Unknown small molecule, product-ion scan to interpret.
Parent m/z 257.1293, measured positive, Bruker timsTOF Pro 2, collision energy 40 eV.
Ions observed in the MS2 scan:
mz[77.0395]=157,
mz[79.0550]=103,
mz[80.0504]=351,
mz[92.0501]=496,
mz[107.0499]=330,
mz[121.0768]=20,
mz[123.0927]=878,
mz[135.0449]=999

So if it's [M+H]+, the molecule itself is 257.1293 - 1.0073 = 256.1220 Da.
At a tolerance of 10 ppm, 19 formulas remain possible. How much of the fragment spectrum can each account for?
C12H17FN2O3 -1.2 ppm, 89%
C6H18FN6O2P +2.9 ppm, 82%
C15H16N2O2 +3.3 ppm, 89%
C8H13FN8O +9.3 ppm, 60%
C12H20N2O2S -9.9 ppm, 89%
Rather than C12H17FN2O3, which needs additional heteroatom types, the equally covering C15H16N2O2 is selected (+3.3 ppm, RDBE 9).
Interpreting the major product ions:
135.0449 C8H7O2+, loss of C7H10N2
123.0927 C7H11N2+, loss of C8H6O2
107.0499 C7H7O+, loss of C8H10N2O
92.0501 C6H6N+, loss of C9H11NO2
80.0504 C5H6N+, loss of C10H11NO2
79.0550 C6H7+, loss of C9H10N2O2
77.0395 C6H5+, loss of C9H12N2O2; phenyl
So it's c1cccc(CN(C)C(=O)c2cc(C)ccc2O)n1, which fits C15H16N2O2.
